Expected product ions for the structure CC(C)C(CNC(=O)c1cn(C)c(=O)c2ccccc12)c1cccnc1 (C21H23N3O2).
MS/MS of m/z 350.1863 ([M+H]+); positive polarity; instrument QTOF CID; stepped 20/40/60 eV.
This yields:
**30-100%** 350.1883 [C21H24N3O2+]
**5-30%** 186.0560 [C11H8NO2+],160.0768 [C10H10NO+],148.1129 [C10H14N+],133.0889 [C9H11N+],132.0816 [C9H10N+],120.0816 [C8H10N+]
**0-5%** 158.0607 [C10H8NO+],106.0661 [C7H8N+],92.0505 [C6H6N+]
Collision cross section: 190.6
